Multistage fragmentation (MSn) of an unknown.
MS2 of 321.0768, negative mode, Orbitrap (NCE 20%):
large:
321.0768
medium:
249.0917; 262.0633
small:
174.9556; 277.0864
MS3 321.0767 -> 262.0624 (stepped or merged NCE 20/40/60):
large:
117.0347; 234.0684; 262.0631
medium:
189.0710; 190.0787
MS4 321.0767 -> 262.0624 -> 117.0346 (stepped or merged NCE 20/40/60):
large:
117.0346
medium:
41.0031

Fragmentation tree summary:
C19H13O5- -(C2H3O2)-> C17H10O3- -(C9H5O2)-> C8H5O-
Identify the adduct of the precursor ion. [M-H]-. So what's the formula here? C19H14O5. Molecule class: Dihydrofurans. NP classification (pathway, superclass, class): Shikimates and Phenylpropanoids / Diazotetronic acids and derivatives / Pulvinones. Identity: vulpinic acid. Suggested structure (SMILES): COC(=O)C(=C1OC(=O)C(c2ccccc2)=C1O)c1ccccc1.
